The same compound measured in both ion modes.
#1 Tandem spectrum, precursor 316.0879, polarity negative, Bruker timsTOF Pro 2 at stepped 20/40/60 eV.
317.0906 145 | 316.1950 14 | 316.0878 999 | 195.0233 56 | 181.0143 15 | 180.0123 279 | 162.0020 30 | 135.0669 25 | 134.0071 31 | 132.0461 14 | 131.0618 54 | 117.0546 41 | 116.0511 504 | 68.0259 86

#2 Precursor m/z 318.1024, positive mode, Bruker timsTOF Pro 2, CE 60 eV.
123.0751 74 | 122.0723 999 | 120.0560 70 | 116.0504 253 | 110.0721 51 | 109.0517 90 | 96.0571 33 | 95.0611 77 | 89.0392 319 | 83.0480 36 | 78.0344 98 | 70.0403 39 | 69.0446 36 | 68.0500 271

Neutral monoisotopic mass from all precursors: 317.0952 from 316.0879 as [M-H]-; 317.0951 from 318.1024 as [M+H]+.
- Provide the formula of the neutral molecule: C14H15N5O2S
- Interpreted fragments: from the [M+H]+ precursor, 122.0723 C6H8N3+, 116.0504 C8H6N+, 109.0517 C4H5N4+, 89.0392 C7H5+, 68.0500 C4H6N+
- Proposed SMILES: Cc1ccc(C#N)cc1S(=O)(=O)NC1CCCn2ncnc21
